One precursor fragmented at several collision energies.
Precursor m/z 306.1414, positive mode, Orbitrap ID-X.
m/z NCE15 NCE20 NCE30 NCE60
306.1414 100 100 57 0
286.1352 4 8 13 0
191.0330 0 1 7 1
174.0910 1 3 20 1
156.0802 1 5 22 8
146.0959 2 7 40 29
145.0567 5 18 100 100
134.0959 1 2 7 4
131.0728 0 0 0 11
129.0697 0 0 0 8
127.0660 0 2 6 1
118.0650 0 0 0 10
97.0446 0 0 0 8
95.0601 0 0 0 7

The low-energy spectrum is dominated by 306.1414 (C16H18F2N3O+), the high-energy spectrum by 145.0567 (C6H7F2N2+).
Adduct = [M+H]+
Fragments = 286.1352 C16H17FN3O+; 174.0910 C11H12NO+; 156.0802 C11H10N+; 146.0959 C10H12N+; 145.0567 C6H7F2N2+; 131.0728 C9H9N+
Formula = C16H17F2N3O
Smiles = Cc1cc(C(F)F)nn1CC(=O)N1c2ccccc2CC1C
